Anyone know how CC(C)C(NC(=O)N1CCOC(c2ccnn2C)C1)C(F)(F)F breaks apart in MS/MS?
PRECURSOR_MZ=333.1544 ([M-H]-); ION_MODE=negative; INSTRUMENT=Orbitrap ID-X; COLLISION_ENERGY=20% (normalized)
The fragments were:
# large (over 30%)
84.0449 [C4H6NO-], 166.0979 [C8H12N3O-]
# medium (5 to 30%)
66.0344 [C4H4N-], 123.0559 [C6H7N2O-], 136.0875 [C7H10N3-], 333.1541 [C14H20F3N4O2-]
# small (up to 5%)
81.0454 [C4H5N2-]
